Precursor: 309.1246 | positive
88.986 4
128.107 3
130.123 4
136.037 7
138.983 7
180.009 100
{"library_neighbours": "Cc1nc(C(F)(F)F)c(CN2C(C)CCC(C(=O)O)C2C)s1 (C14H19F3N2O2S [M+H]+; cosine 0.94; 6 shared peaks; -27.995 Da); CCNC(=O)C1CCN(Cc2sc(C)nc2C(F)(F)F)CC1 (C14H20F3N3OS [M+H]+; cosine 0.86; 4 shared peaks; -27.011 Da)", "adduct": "[M+H]+", "neutral_mass": "308.1170", "formula": "C13H19F3N2OS", "fragments": "180.009 C6H5F3NS+, 130.123 C7H16NO+", "smiles": "Cc1nc(C(F)(F)F)c(CN2CCCC(C)C2CO)s1", "name": "rac-[(2R,3S)-3-methyl-1-{[2-methyl-4-(trifluoromethyl)-1,3-thiazol-5-yl]methyl}piperidin-2-yl]methanol", "instrument": "Bruker timsTOF Pro 2", "collision_energy": "40 eV", "ccs": "163.3"}
